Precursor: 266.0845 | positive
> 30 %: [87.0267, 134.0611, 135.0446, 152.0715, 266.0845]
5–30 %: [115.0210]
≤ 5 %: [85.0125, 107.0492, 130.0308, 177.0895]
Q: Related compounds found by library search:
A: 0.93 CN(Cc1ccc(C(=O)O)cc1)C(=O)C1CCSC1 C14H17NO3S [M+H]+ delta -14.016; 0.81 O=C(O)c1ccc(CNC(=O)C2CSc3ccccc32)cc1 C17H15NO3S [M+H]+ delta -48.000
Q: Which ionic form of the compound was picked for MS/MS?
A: [M+H]+
Q: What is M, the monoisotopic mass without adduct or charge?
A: 265.0773
Q: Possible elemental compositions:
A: C13H15NO3S (-0.2 ppm), C13H13ClFN3 (-3.7 ppm), C10H17Cl2N3O (+8.9 ppm); 23 CHNOPSFCl formulas within 10 ppm
Q: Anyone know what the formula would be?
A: C13H15NO3S
Q: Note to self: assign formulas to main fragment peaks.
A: 152.0715 C8H10NO2+, 135.0446 C8H7O2+, 134.0611 C8H8NO+, 115.0210 C5H7OS+, 87.0267 C4H7S+
Q: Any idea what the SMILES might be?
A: O=C(O)c1ccc(CNC(=O)C2CCSC2)cc1
Q: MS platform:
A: Bruker timsTOF Pro 2
Q: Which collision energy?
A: 20 eV
Q: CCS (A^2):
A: 165.0
